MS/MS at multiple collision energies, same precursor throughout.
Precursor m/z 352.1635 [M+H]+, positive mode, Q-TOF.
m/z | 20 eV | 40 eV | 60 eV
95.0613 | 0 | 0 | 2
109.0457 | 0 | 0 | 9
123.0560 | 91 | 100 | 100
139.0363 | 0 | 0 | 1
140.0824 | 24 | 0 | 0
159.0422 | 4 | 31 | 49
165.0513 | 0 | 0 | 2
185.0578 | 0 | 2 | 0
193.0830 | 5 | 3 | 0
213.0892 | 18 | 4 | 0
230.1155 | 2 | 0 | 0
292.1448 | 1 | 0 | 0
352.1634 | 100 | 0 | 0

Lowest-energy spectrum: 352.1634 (C18H21F3N3O+) on top. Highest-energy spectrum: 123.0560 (C6H7N2O+) on top.
1. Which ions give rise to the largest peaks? 213.0892 C12H12F3+; 159.0422 C8H6F3+; 140.0824 C6H10N3O+; 123.0560 C6H7N2O+
2. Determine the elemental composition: C18H20F3N3O
3. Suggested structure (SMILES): Cc1[nH]nc(C(=O)NC2CCCC2c2ccc(C(F)(F)F)cc2)c1C
